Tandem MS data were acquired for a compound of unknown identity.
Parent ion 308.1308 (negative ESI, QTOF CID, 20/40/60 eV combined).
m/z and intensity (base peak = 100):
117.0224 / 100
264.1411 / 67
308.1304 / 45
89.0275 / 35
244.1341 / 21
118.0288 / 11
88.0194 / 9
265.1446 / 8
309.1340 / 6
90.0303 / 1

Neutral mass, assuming [M-H]-: 308.1308 + 1.0073 = 309.1381 Da.
Elemental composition C16H20FNO4 (+1.4 ppm, RDBE 7), picked from 30 formulas within 10 ppm.
Peak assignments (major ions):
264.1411 C15H19FNO2-, loss of carbon dioxide (CO2)
244.1341 C15H18NO2-, loss of CHFO2
117.0224 C7H3NO-, loss of C9H16FO3
89.0275 C6H3N-, loss of C10H16FO4
Fragmentation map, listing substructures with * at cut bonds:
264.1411 *c1ccc(C(=O)NC2(COC)CCCCC2)c(F)c1
244.1341 *c1ccc(C(=O)NC2(COC)CCCCC2)c(*)c1
So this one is 3-fluoro-4-{[1-(methoxymethyl)cyclohexyl]carbamoyl}benzoic acid, C16H20FNO4, with SMILES COCC1(NC(=O)c2ccc(C(=O)O)cc2F)CCCCC1.
